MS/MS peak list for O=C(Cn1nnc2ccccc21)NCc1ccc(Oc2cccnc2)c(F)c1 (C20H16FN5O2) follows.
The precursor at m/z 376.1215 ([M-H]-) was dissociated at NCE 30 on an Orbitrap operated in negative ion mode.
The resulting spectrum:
44.998:0.03 92.050:0.28 118.041:1.00 [C6H4N3-] 215.062:0.04 [C12H8FN2O-] 243.057:0.18 [C13H8FN2O2-] 376.120:0.05
